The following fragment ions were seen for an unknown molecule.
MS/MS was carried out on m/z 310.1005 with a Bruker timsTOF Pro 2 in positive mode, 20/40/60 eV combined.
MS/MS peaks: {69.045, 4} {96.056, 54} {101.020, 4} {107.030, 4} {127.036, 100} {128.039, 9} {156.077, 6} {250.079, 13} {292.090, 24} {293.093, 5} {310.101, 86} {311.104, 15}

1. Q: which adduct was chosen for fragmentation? [M+H]+
2. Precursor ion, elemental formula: C14H14F2N3O3+
3. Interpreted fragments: 292.090 C14H12F2N3O2+, 127.036 C7H5F2+, 96.056 C4H6N3+
4. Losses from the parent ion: H2O (water) to 292.090
5. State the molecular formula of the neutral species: C14H13F2N3O3
6. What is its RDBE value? 9
7. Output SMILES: COC(=O)Cn1ccc(NC(=O)Cc2ccc(F)cc2F)n1
